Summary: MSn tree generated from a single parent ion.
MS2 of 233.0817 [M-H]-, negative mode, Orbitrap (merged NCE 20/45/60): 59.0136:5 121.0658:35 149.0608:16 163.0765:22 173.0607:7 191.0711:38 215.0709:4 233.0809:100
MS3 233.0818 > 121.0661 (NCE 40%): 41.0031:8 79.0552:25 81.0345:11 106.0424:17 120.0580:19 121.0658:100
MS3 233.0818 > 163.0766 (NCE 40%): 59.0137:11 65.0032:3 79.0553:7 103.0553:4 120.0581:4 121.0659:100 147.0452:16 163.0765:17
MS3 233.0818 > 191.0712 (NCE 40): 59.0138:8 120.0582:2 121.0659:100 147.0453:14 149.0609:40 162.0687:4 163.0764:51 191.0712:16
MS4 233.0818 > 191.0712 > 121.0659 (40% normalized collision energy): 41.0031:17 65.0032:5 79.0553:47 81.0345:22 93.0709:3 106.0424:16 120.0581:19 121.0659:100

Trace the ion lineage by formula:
C13H13O4- -(C5H4O3)-> C8H9O-
C13H13O4- -(C3H2O2)-> C10H11O2-
C13H13O4- -(C2H2O)-> C11H11O3- -(C3H2O2)-> C8H9O-
{"formula": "C13H14O4", "np_class": "Polyketides > Naphthalenes > Naphthalenones", "name": "GTRI-02", "smiles": "CC(=O)c1c(O)cc2c(c1C)C(=O)CC(O)C2"}
